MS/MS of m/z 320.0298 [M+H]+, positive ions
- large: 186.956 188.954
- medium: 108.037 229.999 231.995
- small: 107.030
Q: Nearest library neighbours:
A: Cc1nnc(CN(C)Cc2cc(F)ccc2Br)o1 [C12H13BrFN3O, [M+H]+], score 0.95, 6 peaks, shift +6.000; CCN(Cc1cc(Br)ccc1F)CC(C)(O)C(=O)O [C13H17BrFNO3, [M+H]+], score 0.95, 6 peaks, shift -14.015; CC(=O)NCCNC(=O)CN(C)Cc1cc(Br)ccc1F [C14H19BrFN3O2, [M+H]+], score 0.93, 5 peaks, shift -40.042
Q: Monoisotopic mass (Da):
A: 319.0219
Q: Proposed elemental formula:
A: C12H15BrFNO3
Q: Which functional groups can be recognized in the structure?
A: carboxylic acid, alcohol, tertiary amine, benzene ring, aryl fluoride, aryl bromide
Q: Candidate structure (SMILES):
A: CN(Cc1cc(Br)ccc1F)CC(C)(O)C(=O)O
Q: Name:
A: 3-{[(5-bromo-2-fluorophenyl)methyl](methyl)amino}-2-hydroxy-2-methylpropanoic acid
Q: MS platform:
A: Bruker timsTOF Pro 2
Q: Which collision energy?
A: 40 eV
Q: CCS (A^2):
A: 159.7
